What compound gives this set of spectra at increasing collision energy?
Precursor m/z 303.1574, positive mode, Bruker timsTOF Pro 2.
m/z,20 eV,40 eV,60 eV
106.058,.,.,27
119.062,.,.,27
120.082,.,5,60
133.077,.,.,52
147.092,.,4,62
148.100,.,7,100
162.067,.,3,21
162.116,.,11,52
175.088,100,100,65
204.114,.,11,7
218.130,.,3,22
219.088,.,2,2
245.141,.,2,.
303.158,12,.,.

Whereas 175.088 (C10H11N2O+) is the most intense fragment under gentle conditions, 148.100 (C9H12N2+) prevails under harsh ones.
Adduct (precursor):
[M+H]+
Proposed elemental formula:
C14H18N6O2
Candidate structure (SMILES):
Nc1noc(CCNC(=O)c2ccc(N3CCCC3)nc2)n1
